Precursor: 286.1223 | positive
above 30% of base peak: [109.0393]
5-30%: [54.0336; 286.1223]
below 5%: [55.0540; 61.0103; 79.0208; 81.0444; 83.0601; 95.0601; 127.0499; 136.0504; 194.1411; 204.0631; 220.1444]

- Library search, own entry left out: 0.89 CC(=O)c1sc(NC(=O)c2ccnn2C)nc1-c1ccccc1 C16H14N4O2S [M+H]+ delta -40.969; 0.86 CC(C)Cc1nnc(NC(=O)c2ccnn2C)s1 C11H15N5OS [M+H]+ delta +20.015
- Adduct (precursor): [M+H]+
- Possible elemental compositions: C10H13F2N7O (+0.2 ppm), C12H16F5NO (-0.6 ppm), C12H19N3O3S (+1.1 ppm), C10H21FNO5P (+3.1 ppm), C7H14F3N7O2 (-3.8 ppm); 15 CHNOPSFCl formulas within 5 ppm
- Formula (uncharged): C12H19N3O3S
- Precursor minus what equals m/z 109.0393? C7H15NO2S
- Putative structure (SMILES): CCCN(C(=O)c1ccnn1C)C1CCS(=O)(=O)C1
- Instrument: Orbitrap ID-X
- Energy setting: stepped or merged NCE 20/30/60
